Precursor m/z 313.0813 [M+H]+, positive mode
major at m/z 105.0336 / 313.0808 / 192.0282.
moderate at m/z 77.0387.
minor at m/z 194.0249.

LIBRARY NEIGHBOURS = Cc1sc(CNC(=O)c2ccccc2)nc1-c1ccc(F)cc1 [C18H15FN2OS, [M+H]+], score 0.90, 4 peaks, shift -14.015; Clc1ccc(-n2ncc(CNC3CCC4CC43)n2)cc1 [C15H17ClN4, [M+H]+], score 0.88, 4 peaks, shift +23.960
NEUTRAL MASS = 312.0733
FORMULA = C17H13FN2OS
FRAGMENTS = 192.0282 C10H7FNS+, 105.0336 C7H5O+, 77.0387 C6H5+
GROUPS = amide, benzene ring, thiazole, aryl fluoride
SMILES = c1(-c2csc(CNC(=O)c3ccccc3)n2)ccccc1F
NAME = N-{[4-(2-fluorophenyl)-1,3-thiazol-2-yl]methyl}benzamide
INSTRUMENT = Bruker timsTOF Pro 2
COLLISION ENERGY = 20 eV
CCS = 170.2
